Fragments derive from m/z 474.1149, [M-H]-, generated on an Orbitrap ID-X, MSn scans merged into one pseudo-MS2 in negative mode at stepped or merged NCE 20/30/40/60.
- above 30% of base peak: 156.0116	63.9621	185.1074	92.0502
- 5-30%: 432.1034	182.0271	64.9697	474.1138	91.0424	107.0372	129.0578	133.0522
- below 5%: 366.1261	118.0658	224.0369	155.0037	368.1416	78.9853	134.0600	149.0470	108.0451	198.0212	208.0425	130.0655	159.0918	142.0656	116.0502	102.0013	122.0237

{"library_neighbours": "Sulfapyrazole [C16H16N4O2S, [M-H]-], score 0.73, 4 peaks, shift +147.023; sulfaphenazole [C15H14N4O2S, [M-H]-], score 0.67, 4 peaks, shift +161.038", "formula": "C22H25N3O5S2", "rdbe": "12", "smiles": "CC(=O)Nc1ccc(S(=O)(=O)C2CS(=O)(=O)CC2NCCc2c[nH]c3ccccc23)cc1"}
